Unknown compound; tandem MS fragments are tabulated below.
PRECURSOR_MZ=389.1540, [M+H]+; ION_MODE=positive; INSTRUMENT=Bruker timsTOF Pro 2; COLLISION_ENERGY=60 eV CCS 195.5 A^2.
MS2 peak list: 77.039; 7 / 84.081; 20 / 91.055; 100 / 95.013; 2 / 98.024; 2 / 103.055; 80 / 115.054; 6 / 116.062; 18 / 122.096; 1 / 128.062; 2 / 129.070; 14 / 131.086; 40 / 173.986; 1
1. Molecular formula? C20H24N2O4S
2. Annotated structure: c1cc(C(=O)NC2(c3ccccc3)CCC2)oc1S(=O)(=O)N1CCCCC1
